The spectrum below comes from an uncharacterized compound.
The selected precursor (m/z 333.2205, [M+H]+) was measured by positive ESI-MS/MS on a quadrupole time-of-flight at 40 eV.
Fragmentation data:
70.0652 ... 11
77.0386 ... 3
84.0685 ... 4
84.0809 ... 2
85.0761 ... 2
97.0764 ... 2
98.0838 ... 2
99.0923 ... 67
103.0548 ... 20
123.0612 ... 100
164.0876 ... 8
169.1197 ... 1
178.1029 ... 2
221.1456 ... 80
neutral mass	332.2125
precursor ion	C17H26FN6+
fragments	221.1456 C13H18FN2+; 123.0612 C8H8F+; 99.0923 C5H11N2+
diagnostic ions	77.0386 = phenyl
formula	C17H25FN6
rdbe	8
groups	tertiary amine, benzene ring, piperazine, aryl fluoride
smiles	CC(c1cccc(F)c1)N1CCN(Cc2nnnn2C(C)C)CC1
